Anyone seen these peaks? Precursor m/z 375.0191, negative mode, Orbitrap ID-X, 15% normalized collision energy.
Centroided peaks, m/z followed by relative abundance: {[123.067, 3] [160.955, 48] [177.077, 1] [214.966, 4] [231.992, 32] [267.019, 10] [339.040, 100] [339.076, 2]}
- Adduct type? [M+Cl]-
- Molecular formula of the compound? C14H14Cl2N4O2
- Predicted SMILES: CC(Oc1cc(Cl)ccc1Cl)C(=O)NN=Cc1ccnn1C
